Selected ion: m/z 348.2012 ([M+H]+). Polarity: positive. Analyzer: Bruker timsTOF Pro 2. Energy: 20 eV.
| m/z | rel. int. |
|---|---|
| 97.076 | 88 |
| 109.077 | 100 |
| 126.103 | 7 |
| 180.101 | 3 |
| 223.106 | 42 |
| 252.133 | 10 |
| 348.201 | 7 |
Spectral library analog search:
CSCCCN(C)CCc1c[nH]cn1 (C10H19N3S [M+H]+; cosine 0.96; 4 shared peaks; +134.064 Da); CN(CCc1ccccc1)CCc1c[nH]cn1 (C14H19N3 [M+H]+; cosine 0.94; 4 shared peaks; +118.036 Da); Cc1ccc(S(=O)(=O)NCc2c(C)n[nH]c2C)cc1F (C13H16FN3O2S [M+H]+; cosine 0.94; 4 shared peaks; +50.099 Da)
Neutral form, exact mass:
347.1933
What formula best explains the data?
C15H24F3N5O
Fragment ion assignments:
252.133 C10H17F3N3O+, 223.106 C9H14F3N2O+, 97.076 C5H9N2+
Report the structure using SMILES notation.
c1nn(C)c(C)c1CNC(=O)NCC1CCN(CC(F)(F)F)CC1
Identified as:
3-[(1,5-dimethyl-1H-pyrazol-4-yl)methyl]-1-{[1-(2,2,2-trifluoroethyl)piperidin-4-yl]methyl}urea
